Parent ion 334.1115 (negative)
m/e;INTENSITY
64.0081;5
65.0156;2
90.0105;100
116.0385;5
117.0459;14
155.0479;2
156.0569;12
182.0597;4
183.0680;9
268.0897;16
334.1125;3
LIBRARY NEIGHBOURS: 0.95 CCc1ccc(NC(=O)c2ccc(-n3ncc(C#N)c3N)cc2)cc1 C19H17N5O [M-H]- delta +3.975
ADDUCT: [M-H]-
CANDIDATE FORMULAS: C18H14FN5O (+1.6 ppm), C9H23ClFN5O3S (-1.9 ppm), C12H24F3NO2S2 (-3.8 ppm), C18H17N5S (-5.0 ppm), C15H24ClFNO2P (-8.8 ppm); 58 CHNOPSFCl formulas within 10 ppm
FORMULA: C18H14FN5O
FRAGMENTS: 183.0680 C10H7N4-; 156.0569 C9H6N3-
SMILES: N#Cc1cnn(-c2ccc(C(=O)NCc3ccc(F)cc3)cc2)c1N
INSTRUMENT: Bruker timsTOF Pro 2
COLLISION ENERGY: 40 eV
CCS: 186.1
